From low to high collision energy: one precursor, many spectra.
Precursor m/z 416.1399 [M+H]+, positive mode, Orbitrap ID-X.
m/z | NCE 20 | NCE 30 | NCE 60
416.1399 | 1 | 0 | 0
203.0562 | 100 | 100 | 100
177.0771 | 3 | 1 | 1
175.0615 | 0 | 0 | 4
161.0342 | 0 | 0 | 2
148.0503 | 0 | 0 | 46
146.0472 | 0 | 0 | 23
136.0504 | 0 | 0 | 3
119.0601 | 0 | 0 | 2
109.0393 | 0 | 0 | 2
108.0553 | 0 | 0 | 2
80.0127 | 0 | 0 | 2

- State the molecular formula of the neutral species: C19H21N5O4S
- Top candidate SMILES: CCC(CS(=O)(=O)c1ccccc1)NC(=O)c1cnn(-c2ccc(=O)[nH]n2)c1C
